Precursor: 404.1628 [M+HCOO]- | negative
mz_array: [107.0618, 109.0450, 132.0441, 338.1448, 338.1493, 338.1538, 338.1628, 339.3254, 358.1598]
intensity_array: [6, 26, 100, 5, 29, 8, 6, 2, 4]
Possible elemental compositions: C19H22FN3O3 (+0.2 ppm), C21H26ClNO2 (-1.7 ppm), C11H26FN5O5S (+2.0 ppm), C14H23ClFN7O (+2.6 ppm), C13H24F3N3O5 (-6.1 ppm); 64 CHNOPSFCl formulas within 10 ppm
Which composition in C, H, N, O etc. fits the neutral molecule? C19H22FN3O3
For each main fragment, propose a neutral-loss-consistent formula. 338.1493 C19H20N3O3-; 132.0441 C8H6NO-; 109.0450 C7H6F-
Propose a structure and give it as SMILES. O=C(Cc1ccccc1F)NCC1CC(c2nc(C3CC3)no2)CC1O
Name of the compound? N-{[(1R,2R,4S)-4-(3-cyclopropyl-1,2,4-oxadiazol-5-yl)-2-hydroxycyclopentyl]methyl}-2-(2-fluorophenyl)acetamide
Instrument: Bruker timsTOF Pro 2
Energy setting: 40 eV
Collision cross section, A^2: 202.9
